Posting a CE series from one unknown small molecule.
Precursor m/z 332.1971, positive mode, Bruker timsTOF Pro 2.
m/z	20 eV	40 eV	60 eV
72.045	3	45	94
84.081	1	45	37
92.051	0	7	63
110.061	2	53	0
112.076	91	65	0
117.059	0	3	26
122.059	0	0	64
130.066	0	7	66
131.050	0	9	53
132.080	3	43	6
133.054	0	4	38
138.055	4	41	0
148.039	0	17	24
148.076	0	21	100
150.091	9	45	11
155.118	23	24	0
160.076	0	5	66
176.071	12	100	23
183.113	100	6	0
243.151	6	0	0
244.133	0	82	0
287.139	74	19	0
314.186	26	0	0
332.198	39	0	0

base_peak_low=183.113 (C9H15N2O2+); base_peak_high=148.076 (C9H10NO+)
Precursor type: [M+H]+. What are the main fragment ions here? 314.186 C18H24N3O2+, 287.139 C16H19N2O3+, 244.133 C15H18NO2+, 183.113 C9H15N2O2+, 176.071 C10H10NO2+, 160.076 C10H10NO+, 155.118 C8H15N2O+, 150.091 C9H12NO+. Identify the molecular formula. C18H25N3O3. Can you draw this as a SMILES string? C1CC(C(=O)N2CCCc3cccc(O)c32)CCN1C(=O)N(C)C.
